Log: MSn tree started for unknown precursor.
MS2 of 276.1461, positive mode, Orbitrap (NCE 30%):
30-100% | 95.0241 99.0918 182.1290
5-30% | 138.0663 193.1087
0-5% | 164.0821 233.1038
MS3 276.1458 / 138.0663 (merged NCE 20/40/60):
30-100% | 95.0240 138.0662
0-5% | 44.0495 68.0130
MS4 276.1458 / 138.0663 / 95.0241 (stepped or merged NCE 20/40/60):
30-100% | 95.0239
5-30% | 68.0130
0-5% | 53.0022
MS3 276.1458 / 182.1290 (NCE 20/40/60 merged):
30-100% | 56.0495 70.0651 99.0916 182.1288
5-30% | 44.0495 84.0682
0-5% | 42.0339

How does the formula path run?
C13H18N5O2+, minus C7H10N2O gives C6H8N3O+, minus C2H5N gives C4H3N2O+
C13H18N5O2+, minus C4H2N2O gives C9H16N3O+
1. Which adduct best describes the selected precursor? [M+H]+
2. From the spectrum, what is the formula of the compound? C13H17N5O2
3. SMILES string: Cc1cc(CN2CCN(C(=O)c3cn[nH]c3)CC2)no1
